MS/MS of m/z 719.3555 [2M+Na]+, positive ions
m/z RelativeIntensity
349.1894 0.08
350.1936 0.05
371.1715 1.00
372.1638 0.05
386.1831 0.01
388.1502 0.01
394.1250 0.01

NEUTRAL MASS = 348.1838
FORMULA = C22H24N2O2
INSTRUMENT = Bruker timsTOF Pro 2
COLLISION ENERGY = stepped 20/40/60 eV
CCS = 266.8
